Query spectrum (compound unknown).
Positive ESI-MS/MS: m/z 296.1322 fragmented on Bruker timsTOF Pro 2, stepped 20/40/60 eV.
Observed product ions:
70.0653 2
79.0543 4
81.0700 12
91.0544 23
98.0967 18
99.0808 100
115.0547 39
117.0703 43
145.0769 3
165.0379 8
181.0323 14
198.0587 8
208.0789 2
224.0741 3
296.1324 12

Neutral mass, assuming [M+H]+: 296.1322 - 1.0073 = 295.1249 Da.
21 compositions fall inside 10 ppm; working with C15H21NO3S (+2.4 ppm; RDBE 6).
Fragment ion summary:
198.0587 C9H12NO2S+, loss of C6H10O
181.0323 C9H9O2S+, loss of C6H13NO
165.0379 C9H9OS+, loss of C6H13NO2
117.0703 C9H9+, loss of C6H13NO3S
115.0547 C9H7+, loss of C6H15NO3S
99.0808 C6H11O+, loss of C9H11NO2S
98.0967 C6H12N+, loss of C9H10O3S
91.0544 C7H7+, loss of C8H15NO3S; benzyl/tropylium
81.0700 C6H9+, loss of C9H13NO3S
The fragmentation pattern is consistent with CC(NS(=O)(=O)c1ccc2c(c1)CCC2)C1CCCO1, formula C15H21NO3S.
Isomers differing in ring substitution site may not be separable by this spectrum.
